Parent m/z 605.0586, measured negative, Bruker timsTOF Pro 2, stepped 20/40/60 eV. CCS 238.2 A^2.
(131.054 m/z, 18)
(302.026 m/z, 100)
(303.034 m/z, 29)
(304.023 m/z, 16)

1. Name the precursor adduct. [2M-H]-
2. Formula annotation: C12H14ClNO4S
3. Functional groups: carboxylic acid; amide; morpholine; thiophene; aryl chloride
4. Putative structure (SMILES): O=C(O)C1CN(C(=O)CCc2ccc(Cl)s2)CCO1
